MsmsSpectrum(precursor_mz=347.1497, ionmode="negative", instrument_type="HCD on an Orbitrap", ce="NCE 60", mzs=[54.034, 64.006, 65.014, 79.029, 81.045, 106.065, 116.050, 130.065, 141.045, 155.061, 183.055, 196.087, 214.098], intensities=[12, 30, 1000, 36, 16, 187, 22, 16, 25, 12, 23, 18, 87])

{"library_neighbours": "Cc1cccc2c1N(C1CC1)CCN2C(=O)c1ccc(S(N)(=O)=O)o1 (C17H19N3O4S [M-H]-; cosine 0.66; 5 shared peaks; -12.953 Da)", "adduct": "[M-H]-", "formula": "C20H20N4O2", "smiles": "Cc1ccccc1NC(=O)c1cc(C(=O)Nc2ccccc2C)n(C)n1"}
